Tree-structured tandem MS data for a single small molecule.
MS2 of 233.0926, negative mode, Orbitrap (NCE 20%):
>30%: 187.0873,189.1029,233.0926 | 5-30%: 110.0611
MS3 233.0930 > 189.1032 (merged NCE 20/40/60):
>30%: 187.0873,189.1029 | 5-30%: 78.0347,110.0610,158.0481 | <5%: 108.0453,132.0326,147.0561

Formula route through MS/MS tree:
C12H13N2O3- -(CO2)-> C11H13N2O-
ADDUCT	[M-H]-
FORMULA	C12H14N2O3
SMILES	O=C(c1cccnc1)N1CCCCC1C(=O)O
